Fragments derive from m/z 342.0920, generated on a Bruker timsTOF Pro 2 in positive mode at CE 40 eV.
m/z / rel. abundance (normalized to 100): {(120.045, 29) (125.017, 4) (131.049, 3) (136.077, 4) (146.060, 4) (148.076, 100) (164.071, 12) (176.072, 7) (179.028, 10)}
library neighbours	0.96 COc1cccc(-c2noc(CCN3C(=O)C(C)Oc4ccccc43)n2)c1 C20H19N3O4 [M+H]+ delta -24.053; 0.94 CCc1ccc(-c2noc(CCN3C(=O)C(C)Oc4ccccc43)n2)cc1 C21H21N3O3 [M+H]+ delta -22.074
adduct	[M+H]+
neutral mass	341.0834
formula	C17H15N3O3S
fragments	164.071 C9H10NO2+; 148.076 C9H10NO+; 120.045 C7H6NO+
smiles	CC1Oc2ccccc2N(CCc2nc(-c3ccsc3)no2)C1=O
